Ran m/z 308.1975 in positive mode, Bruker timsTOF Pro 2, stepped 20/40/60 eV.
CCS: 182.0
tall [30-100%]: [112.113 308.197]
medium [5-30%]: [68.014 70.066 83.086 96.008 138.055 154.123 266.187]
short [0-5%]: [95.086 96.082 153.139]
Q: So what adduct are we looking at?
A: [M+H]+
Q: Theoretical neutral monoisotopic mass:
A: 307.1896
Q: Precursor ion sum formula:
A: C16H26N3O3+
Q: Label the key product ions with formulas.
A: 266.187 C14H24N3O2+, 154.123 C9H16NO+, 138.055 C7H8NO2+, 112.113 C7H14N+, 96.008 C4H2NO2+, 83.086 C6H11+, 70.066 C4H8N+, 68.014 C3H2NO+
Q: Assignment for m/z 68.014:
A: C3H2NO+
Q: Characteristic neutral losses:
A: C2H2O (ketene) to 266.187
Q: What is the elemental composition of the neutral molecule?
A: C16H25N3O3
Q: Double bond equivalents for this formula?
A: 6
Q: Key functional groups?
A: amide; piperidine
Q: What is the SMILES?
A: CC(=O)N1CCC(NC(=O)c2conc2C(C)C)C(C)(C)C1
